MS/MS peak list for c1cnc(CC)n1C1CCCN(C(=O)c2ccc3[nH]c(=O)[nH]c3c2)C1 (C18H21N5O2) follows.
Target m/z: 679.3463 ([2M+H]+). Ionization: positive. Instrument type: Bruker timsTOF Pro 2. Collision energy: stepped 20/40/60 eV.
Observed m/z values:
340.178 999 C18H22N5O2+
161.035 211 C8H5N2O2+
244.109 159 C13H14N3O2+
244.117 28
CCS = 256.1
